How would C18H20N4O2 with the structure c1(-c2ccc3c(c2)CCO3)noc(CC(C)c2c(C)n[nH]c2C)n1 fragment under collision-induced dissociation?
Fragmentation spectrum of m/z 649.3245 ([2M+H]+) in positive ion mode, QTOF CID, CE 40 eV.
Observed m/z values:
123.092 100 C7H11N2+
325.167 96 C18H21N4O2+
165.103 41
161.071 5 C9H9N2O+
